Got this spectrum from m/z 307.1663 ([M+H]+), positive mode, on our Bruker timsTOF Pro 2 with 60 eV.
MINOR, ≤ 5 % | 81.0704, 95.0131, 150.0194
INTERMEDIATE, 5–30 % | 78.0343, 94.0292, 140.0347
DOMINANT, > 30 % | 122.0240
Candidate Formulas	C13H23FN2O5 (-0.2 ppm), C14H27O5P (-1.9 ppm), C15H27ClO4 (-2.5 ppm), C16H22N2O4 (+3.5 ppm), C7H21F3N8S (+9.2 ppm); 26 CHNOPSFCl formulas within 10 ppm
Formula	C16H22N2O4
Fragments	122.0240 C6H4NO2+, 94.0292 C5H4NO+, 81.0704 C6H9+, 78.0343 C5H4N+
Groups	carboxylic acid; amide; pyridine
Smiles	CC(C)(CNC(=O)c1ccc(C(=O)O)cn1)C1CCCCO1
